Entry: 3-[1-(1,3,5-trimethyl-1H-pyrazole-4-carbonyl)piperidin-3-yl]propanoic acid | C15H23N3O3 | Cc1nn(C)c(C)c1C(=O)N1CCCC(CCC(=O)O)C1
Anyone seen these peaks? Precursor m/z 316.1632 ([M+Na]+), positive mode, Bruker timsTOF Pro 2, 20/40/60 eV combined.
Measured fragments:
67.0549,"67" = C5H7+
95.0497,"745" = C6H7O+
133.0768,"484"
161.0717,"1000" = C9H9N2O+
188.0844,"86" = C10H10N3O+
189.0686,"71"
300.1365,"564" = C14H19N3NaO3+
316.1636,"998" = C15H23N3NaO3+
CCS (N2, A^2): 178.0
